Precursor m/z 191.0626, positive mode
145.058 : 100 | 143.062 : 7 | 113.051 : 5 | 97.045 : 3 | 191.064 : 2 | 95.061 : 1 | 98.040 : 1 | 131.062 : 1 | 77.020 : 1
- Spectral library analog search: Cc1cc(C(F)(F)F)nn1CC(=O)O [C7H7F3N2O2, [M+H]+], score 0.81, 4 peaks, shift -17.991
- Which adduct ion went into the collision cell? [M+H]+
- Formulas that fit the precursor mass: C7H8F2N2O2 (-0.3 ppm), C12H11Cl (+2.1 ppm), C8H12FO2P (-3.0 ppm), C9H12ClFO (-3.9 ppm)
- Which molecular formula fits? C7H8F2N2O2
- Give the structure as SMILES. Cc1cc(C(F)F)n(CC(=O)O)n1
- MS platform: Orbitrap ID-X
- CE: NCE 30%
